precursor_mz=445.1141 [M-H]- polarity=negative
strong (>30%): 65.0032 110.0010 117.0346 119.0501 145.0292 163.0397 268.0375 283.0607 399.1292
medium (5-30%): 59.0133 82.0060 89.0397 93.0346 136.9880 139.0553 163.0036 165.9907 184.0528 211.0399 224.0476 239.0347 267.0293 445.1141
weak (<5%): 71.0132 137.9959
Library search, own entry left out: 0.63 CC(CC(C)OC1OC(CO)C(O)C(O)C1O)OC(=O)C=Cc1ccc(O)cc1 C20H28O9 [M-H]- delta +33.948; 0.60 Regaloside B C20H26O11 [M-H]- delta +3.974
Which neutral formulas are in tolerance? C18H33Cl2O4PS (-0.1 ppm), C22H22O10 (+0.2 ppm), C21H23ClF4N2S (+1.6 ppm), C14H26N2O12S (+1.6 ppm), C15H28ClFN4O4S2 (-2.4 ppm); 153 CHNOPSFCl formulas within 5 ppm
Which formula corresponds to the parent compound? C22H22O10
Peak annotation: 283.0607 C16H11O5-, 268.0375 C15H8O5-, 267.0293 C15H7O5-, 239.0347 C14H7O4-, 163.0397 C9H7O3-, 145.0292 C9H5O2-, 110.0010 C5H2O3-, 65.0032 C4HO-
Class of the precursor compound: Flavonoids
Name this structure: Oroxylin 7-O-glucoside
Tentative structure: COc1c(OC2OC(CO)C(O)C(O)C2O)cc2oc(-c3ccccc3)cc(=O)c2c1O
Which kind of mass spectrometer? Orbitrap ID-X, MSn scans merged into one pseudo-MS2
Which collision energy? NCE 20/30/40/60 merged
